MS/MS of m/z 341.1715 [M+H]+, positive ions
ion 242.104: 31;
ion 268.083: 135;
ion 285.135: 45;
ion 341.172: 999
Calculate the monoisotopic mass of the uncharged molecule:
340.1648
Formula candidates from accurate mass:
C12H21ClN10 (+0.9 ppm), C13H25FN2O7 (-1.0 ppm), C17H20N6O2 (-1.6 ppm), C25H21F (+4.4 ppm); 26 CHNOPSFCl formulas within 5 ppm
Chemical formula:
C17H20N6O2
Count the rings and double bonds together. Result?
11
Anyone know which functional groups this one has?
amide, pyridine, pyrazole
Best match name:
N-BUTYL-5-METHYL-1-[4-(3-METHYL-1,2,4-OXADIAZOL-5-YL)PYRIDIN-2-YL]-1H-PYRAZOLE-4-CARBOXAMIDE
Predicted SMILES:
CCCCNC(=O)c1cnn(-c2cc(-c3nc(C)no3)ccn2)c1C
Instrument:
Orbitrap ID-X
Which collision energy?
20% (normalized)
